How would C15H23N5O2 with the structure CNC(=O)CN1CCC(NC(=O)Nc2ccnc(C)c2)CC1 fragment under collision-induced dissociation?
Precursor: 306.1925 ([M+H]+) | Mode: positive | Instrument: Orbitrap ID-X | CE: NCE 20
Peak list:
109.0760 (7)
135.0553 (77)
155.1179 (12)
172.1445 (100)
198.1238 (7)
